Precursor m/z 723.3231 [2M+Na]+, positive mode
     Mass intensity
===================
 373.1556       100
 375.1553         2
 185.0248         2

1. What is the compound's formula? C18H26N2O3S
2. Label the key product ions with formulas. 373.1556 C18H26N2NaO3S+
3. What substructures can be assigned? amide; sulfone; aniline nitrogen; benzene ring
4. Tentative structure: Cc1cccc2c1N(C1CC1)CCN2C(=O)CS(=O)(=O)CC(C)C
5. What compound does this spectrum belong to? 1-(4-cyclopropyl-5-methyl-1,2,3,4-tetrahydroquinoxalin-1-yl)-2-(2-methylpropanesulfonyl)ethan-1-one
6. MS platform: Bruker timsTOF Pro 2
7. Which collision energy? 20/40/60 eV combined
8. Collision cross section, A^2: 272.7
